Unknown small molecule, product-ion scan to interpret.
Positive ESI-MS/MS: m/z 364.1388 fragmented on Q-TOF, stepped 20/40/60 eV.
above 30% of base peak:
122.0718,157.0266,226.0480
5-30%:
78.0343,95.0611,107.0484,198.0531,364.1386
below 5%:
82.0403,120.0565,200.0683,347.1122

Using [M+H]+, the arithmetic 364.1388 - 1.0073 gives 363.1315 Da for M.
With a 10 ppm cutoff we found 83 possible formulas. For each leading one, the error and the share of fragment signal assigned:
C17H16F3N5O +2.3 ppm, 100%
C15H21N7S2 +4.2 ppm, 100%
C19H17N5O3 -4.4 ppm, 100%
No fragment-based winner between C17H16F3N5O and C15H21N7S2; C17H16F3N5O is assigned (+2.3 ppm, RDBE 11).
Proposed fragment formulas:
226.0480 C11H7F3NO+, loss of C6H10N4
198.0531 C10H7F3N+, loss of C7H10N4O
122.0718 C6H8N3+, loss of C11H9F3N2O
78.0343 C5H4N+, loss of C12H13F3N4O
Give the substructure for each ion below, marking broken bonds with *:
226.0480 *C(=O)c1cc2cc(C(F)(F)F)ccc2n1C
198.0531 *c1cc2cc(C(F)(F)F)ccc2n1C
122.0718 *C1(c2nnc[nH]2)CCC1
Conclusion: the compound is Cn1c(C(=O)NC2(c3nnc[nH]3)CCC2)cc2cc(C(F)(F)F)ccc21, formula C17H16F3N5O.
